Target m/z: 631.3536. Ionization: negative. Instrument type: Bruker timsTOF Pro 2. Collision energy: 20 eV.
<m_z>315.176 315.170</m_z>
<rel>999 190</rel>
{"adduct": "[2M-H]-", "formula": "C16H21FN6"}
